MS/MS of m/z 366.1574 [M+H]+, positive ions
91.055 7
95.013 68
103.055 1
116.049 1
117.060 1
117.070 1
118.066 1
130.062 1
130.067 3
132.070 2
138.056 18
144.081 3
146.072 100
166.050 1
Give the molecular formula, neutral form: C19H19N5O3
Inferred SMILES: CC(NC(=O)c1ccoc1)C(=O)N1CC(n2cc(-c3ccccc3)nn2)C1
Instrument: Bruker timsTOF Pro 2
Energy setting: 40 eV
Collision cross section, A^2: 186.5
